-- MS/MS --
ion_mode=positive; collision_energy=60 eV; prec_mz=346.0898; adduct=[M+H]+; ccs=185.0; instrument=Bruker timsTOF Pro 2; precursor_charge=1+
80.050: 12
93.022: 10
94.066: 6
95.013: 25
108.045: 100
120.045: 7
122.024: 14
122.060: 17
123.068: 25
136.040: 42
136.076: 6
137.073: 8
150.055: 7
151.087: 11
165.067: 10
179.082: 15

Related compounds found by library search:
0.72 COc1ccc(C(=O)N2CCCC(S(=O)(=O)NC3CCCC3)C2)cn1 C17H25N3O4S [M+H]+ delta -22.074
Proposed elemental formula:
C13H19N3O4S2
Formula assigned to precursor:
C13H20N3O4S2+
Peak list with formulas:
179.082 C9H11N2O2+; 165.067 C8H9N2O2+; 151.087 C8H11N2O+; 136.040 C7H6NO2+; 122.024 C6H4NO2+; 108.045 C6H6NO+; 93.022 C5H3NO+; 80.050 C5H6N+
Moieties:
amide, methoxy, sulfonamide, thioether, pyridine
Best-matching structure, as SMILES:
COc1ccc(C(=O)NCCS(=O)(=O)N2CCSCC2)cn1
